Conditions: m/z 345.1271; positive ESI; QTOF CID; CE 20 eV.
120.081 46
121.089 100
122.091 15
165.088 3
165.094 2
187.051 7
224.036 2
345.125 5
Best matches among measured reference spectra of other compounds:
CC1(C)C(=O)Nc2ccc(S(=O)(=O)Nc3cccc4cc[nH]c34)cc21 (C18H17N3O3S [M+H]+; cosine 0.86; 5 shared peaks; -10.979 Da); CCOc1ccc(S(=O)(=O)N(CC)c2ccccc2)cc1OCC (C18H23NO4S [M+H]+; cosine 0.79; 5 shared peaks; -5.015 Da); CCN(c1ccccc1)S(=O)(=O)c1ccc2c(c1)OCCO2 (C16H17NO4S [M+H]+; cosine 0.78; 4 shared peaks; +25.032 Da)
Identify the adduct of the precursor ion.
[M+H]+
From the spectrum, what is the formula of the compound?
C18H20N2O3S
Formula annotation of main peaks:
121.089 C8H11N+; 120.081 C8H10N+
Can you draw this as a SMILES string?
Cc1ccc(NS(=O)(=O)c2ccc(NC(=O)C3CC3)cc2)c(C)c1
